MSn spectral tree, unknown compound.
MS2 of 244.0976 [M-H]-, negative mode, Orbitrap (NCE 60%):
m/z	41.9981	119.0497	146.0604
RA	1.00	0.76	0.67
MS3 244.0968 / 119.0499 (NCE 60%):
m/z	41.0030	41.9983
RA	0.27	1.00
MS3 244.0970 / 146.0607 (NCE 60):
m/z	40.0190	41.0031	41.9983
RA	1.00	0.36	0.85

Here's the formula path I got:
C14H14NO3-, minus C5H6O2 gives C9H8NO-
FORMULA	C14H15NO3
SMILES	C1(NC(=O)c2cccc(C(=O)O)c2)CC=CCC1
